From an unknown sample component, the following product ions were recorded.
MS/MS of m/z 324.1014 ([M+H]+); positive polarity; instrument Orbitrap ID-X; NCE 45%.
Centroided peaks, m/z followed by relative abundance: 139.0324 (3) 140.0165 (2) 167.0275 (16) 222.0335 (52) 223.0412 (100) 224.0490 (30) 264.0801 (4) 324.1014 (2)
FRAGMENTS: 264.0801 C12H14N3O2S+, 224.0490 C9H10N3O2S+, 222.0335 C9H8N3O2S+
FORMULA: C14H17N3O4S
RDBE: 8
SMILES: CCC(Sc1ccnc2c1c(=O)n(C)c(=O)n2C)C(=O)OC
